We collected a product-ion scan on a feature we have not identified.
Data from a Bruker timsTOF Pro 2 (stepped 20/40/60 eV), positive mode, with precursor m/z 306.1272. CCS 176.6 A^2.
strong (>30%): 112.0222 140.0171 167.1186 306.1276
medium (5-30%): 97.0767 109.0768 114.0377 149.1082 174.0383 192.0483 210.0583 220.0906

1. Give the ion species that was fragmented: [M+NH4]+
2. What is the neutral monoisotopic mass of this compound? 288.0932
3. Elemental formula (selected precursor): C15H20N3O2S+
4. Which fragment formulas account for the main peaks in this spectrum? 210.0583 C10H12NO2S+, 192.0483 C10H10NOS+, 112.0222 C5H6NS+
5. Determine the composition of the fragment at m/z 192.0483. C10H10NOS+
6. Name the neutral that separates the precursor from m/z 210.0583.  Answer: C5H8N2
7. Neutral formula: C15H16N2O2S
8. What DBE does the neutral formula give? 9
9. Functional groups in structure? amide; phenol; thioether; benzene ring; pyridine
10. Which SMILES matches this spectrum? N(C(=O)CCSc1ccccn1)c1ccc(O)cc1C
